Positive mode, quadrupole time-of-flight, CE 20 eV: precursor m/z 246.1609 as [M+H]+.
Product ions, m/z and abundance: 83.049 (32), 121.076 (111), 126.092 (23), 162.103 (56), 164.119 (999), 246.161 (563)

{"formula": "C14H19N3O", "fragments": "164.119 C9H14N3+, 162.103 C9H12N3+, 121.076 C7H9N2+", "smiles": "O=C(C1CCC1)N1CCN(c2ccccn2)CC1"}
